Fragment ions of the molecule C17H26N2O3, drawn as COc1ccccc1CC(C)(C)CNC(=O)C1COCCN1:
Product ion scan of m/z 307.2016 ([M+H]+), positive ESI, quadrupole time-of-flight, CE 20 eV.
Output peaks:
BIG PEAKS: 194.154 [C12H20NO+]; 307.202 [C17H27N2O3+]. MID-SIZE PEAKS: 86.061 [C4H8NO+]; 121.066 [C8H9O+].
CCS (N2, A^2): 172.1
